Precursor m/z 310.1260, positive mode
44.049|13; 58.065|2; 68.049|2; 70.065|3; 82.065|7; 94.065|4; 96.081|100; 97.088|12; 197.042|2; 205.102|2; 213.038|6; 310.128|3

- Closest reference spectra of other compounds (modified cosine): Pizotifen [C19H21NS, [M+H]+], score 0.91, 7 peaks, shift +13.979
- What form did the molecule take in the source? [M+H]+
- Proposed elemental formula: C19H19NOS
- Assign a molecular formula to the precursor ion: C19H20NOS+
- Which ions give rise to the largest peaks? 97.088 C6H11N+, 96.081 C6H10N+, 44.049 C2H6N+
- List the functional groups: ketone; tertiary amine; benzene ring; thiophene
- Give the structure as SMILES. CN1CCC(=C2c3ccccc3CC(=O)c3sccc32)CC1
- Putative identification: ketotifen
- Instrument: Orbitrap ID-X
- Energy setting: 45% (normalized)
